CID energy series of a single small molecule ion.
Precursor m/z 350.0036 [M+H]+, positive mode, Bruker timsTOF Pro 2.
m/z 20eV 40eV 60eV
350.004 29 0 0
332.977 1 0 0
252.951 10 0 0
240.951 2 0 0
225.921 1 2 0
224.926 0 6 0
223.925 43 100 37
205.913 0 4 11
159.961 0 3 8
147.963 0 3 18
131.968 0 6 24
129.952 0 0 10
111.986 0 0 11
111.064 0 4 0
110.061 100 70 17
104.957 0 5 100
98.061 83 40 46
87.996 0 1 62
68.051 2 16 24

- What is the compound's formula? C11H12ClN3O4S2
- Structural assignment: Cc1noc(C)c1CNC(=O)c1cc(Cl)sc1S(N)(=O)=O
